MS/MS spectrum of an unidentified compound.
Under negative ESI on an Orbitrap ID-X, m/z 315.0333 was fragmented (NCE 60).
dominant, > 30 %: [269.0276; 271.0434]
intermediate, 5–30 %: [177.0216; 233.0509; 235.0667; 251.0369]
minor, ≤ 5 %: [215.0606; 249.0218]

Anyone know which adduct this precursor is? [M-H]-
Best-fit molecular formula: C16H10ClFN2O2
Elucidated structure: O=C(O)c1cc(Nc2ccc(F)cc2)c2cccc(Cl)c2n1
